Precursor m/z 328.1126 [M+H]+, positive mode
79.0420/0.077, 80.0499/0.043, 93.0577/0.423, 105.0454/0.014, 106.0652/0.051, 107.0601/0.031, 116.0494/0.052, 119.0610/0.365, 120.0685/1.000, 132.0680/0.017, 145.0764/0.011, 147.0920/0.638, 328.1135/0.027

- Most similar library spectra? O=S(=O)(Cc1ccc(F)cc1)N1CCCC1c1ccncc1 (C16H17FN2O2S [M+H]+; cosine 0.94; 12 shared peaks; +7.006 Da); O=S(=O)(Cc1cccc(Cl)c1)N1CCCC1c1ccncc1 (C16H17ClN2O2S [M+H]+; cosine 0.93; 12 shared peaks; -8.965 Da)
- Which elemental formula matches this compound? C17H17N3O2S
- Deduce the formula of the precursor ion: C17H18N3O2S+
- What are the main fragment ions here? 147.0920 C9H11N2+; 120.0685 C7H8N2+; 119.0610 C7H7N2+; 116.0494 C8H6N+; 106.0652 C7H8N+; 93.0577 C6H7N+; 80.0499 C5H6N+; 79.0420 C5H5N+
- Write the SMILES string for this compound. N#Cc1cccc(CS(=O)(=O)N2CCCC2c2ccncc2)c1
- Instrument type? Bruker timsTOF Pro 2
- Collision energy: 40 eV
- Collision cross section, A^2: 168.6
